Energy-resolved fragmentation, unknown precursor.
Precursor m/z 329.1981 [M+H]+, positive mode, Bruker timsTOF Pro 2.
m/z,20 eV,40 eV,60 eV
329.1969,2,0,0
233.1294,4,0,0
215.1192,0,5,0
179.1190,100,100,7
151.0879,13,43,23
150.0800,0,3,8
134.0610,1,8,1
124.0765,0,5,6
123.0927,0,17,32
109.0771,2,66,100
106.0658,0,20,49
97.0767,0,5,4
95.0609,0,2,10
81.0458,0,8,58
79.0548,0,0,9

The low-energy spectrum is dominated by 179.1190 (C10H15N2O+), the high-energy spectrum by 109.0771 (C6H9N2+).
Question: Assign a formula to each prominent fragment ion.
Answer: 179.1190 C10H15N2O+; 151.0879 C8H11N2O+; 123.0927 C7H11N2+; 109.0771 C6H9N2+; 106.0658 C7H8N+; 95.0609 C5H7N2+; 81.0458 C4H5N2+
Question: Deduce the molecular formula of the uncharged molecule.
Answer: C18H24N4O2
Question: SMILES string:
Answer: CCc1ccnc(C(=O)NC2CCCOC2c2cnn(CC)c2)c1
